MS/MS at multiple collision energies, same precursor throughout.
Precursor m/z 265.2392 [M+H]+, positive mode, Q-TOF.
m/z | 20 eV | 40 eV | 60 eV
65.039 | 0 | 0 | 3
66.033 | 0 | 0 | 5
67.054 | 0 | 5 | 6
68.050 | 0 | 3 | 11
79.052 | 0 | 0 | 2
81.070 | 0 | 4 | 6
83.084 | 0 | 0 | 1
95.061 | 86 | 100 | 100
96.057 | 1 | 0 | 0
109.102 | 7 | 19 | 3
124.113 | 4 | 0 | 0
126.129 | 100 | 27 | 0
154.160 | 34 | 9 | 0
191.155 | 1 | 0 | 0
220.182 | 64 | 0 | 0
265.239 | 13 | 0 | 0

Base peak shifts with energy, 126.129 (C8H16N+) first, then 95.061 (C5H7N2+) at the top of the ramp.
fragments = 220.182 C13H22N3+, 154.160 C10H20N+, 126.129 C8H16N+, 109.102 C8H13+, 95.061 C5H7N2+, 68.050 C4H6N+
formula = C15H28N4
smiles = Cc1n[nH]cc1CNCC1(N(C)C)CCCCCC1
